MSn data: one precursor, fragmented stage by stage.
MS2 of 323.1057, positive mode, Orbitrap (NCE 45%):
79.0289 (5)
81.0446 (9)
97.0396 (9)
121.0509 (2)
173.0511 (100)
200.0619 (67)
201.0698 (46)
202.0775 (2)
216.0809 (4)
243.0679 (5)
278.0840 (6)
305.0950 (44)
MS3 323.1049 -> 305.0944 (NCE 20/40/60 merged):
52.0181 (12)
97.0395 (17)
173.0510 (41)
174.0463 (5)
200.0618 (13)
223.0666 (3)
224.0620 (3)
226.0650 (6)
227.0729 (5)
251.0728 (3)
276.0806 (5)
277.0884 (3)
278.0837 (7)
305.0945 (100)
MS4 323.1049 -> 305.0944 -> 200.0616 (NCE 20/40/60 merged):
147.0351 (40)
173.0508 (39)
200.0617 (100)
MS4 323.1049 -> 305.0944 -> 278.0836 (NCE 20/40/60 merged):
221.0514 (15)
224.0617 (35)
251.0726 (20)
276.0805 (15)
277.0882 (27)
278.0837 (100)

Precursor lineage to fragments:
C16H12FN6O+ -(H2O)-> C16H10FN6+ -(C5H3N3)-> C11H7FN3+
C16H12FN6O+ -(H2O)-> C16H10FN6+ -(CHN)-> C15H9FN5+
Adduct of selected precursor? [M+H]+. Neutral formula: C16H11FN6O. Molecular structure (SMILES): c1nccnc1C(=O)NNc1nc2cc(F)ccc2n2cccc12.
